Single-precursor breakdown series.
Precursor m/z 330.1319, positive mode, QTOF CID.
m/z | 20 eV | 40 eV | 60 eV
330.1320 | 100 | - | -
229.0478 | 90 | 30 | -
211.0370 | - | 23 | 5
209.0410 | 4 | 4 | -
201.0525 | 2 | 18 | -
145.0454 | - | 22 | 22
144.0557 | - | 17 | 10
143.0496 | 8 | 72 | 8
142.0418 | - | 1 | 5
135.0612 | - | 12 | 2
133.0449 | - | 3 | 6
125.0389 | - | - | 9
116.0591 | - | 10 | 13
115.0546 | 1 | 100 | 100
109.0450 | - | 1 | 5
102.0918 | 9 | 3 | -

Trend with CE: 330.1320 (C16H19F3NO3+) dominant early, 115.0546 (C9H7+) dominant late.
Which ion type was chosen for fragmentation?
[M+H]+
Major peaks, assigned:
229.0478 C11H8F3O2+; 211.0370 C11H6F3O+; 201.0525 C10H8F3O+; 145.0454 C7H7F2O+; 143.0496 C10H7O+; 115.0546 C9H7+
Candidate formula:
C16H18F3NO3
Give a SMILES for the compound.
O=C(NCC1CCOC1)C1CC1c1ccccc1OC(F)(F)F
